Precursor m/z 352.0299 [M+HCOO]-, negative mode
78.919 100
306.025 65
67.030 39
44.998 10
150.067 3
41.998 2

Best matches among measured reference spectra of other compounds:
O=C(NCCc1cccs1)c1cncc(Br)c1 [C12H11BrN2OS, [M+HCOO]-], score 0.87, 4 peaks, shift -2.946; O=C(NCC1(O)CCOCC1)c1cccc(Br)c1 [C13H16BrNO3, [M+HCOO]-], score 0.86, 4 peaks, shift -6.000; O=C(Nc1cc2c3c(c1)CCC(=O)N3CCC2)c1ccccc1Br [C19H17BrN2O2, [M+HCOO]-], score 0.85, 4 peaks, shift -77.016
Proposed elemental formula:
C13H14BrN3O
Peak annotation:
306.025 C13H13BrN3O-; 78.919 Br-; 67.030 C3H3N2-
Losses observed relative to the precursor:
CH2O2 (formic acid from the adduct) to 306.025
SMILES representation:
O=C(NCCCn1ccnc1)c1cccc(Br)c1
Which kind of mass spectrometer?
Orbitrap ID-X, MSn scans merged into one pseudo-MS2
Collision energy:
stepped or merged NCE 15/20/40/60
